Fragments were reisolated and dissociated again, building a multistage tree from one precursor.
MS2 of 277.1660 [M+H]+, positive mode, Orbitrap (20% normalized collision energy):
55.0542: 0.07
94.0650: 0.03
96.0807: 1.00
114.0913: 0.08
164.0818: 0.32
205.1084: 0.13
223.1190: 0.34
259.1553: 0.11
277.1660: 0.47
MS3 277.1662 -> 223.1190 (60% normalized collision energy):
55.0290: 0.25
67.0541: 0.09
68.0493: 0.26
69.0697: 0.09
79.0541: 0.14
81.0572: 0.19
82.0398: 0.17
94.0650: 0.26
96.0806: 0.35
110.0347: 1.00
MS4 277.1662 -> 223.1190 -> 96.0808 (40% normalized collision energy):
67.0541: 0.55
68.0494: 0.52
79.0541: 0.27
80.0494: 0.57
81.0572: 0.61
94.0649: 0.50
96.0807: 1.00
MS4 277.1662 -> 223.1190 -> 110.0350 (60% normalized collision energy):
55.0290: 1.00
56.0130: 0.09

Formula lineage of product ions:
C14H21N4O2+ -(C4H6)-> C10H15N4O2+ -(C4H5N3O2)-> C6H10N+
C14H21N4O2+ -(C4H6)-> C10H15N4O2+ -(C6H11NO)-> C4H4N3O+
Molecular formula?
C14H20N4O2
Structure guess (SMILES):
O=C(Nc1cnn(CC2CC2)c1)N1CC(O)C2(CC2)C1
